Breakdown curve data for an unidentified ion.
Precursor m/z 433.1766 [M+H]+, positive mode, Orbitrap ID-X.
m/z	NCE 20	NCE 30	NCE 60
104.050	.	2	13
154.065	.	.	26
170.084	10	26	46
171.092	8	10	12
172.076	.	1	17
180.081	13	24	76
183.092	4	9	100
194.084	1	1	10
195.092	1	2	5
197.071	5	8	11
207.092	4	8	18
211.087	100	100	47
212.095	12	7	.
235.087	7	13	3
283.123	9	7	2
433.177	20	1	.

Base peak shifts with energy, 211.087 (C13H11N2O+) first, then 183.092 (C12H11N2+) at the top of the ramp.
FORMULA	C26H20N6O
SMILES	c1cc(-c2ccccc2)cnc1NC(=O)Cn1nnc(-c2ccncc2)c1-c1ccccc1
NAME	IWP-O1
